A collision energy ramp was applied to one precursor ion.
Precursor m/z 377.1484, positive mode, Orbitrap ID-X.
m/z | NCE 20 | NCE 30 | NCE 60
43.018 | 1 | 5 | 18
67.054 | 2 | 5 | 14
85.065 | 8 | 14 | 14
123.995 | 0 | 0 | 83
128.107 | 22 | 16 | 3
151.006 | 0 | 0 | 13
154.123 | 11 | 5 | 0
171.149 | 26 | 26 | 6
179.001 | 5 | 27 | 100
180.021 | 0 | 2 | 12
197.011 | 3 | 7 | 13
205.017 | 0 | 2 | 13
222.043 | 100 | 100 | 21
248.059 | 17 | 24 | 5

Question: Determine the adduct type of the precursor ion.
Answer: [M+H]+
Question: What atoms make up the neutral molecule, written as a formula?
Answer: C17H21ClN6O2
Question: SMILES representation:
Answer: O=C(c1cc(Cl)ccc1-n1cnnn1)N1CCN(CC2CCCO2)CC1
